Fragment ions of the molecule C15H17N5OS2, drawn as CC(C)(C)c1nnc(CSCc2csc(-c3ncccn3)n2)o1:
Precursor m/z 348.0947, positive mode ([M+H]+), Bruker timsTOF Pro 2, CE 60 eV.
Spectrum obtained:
peak_mz: [70.996,102.968,106.041,120.056,132.056,164.028,176.028,208.000]
height: [25,4,46,5,4,100,42,50]
ion: [null,null,null,null,null,"C7H6N3S+","C8H6N3S+","C8H6N3S2+"]
